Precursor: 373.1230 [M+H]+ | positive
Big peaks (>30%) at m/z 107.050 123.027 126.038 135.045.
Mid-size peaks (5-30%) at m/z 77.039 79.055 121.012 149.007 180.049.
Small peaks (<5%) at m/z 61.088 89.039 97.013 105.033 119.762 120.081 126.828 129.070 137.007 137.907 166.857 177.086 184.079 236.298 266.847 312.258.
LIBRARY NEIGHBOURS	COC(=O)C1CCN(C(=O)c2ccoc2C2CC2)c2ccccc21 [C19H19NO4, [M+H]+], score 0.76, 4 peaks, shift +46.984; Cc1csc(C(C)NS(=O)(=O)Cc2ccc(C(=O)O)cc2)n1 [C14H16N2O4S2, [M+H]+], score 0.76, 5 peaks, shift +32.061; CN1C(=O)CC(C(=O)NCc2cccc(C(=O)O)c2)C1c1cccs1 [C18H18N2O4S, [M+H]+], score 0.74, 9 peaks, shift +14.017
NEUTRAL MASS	372.1144
FORMULA	C19H20N2O4S
PRECURSOR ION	C19H21N2O4S+
FRAGMENTS	135.045 C8H7O2+; 126.038 C6H8NS+; 107.050 C7H7O+
DIAGNOSTIC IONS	105.033 = benzoyl; 77.039 = phenyl
NAME	4-({N-methyl-1-[1-methyl-5-oxo-2-(thiophen-2-yl)pyrrolidin-3-yl]formamido}methyl)benzoic acid
SMILES	CN(Cc1ccc(C(=O)O)cc1)C(=O)C1CC(=O)N(C)C1c1cccs1
INSTRUMENT	Bruker timsTOF Pro 2
COLLISION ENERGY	60 eV
CCS	206.8
